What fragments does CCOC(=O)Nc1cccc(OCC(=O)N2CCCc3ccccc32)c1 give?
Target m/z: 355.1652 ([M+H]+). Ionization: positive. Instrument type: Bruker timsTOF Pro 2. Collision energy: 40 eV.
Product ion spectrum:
#Product m/z;I;Ion
146.0969;100;C10H12N+
118.0656;75;C8H8N+
174.0918;44;C11H12NO+
122.0606;26;C7H8NO+
148.0397;25;C8H6NO2+
133.0887;20;C9H11N+
132.0813;16;C9H10N+
146.0608;12;C9H8NO+
CCS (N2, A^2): 182.9
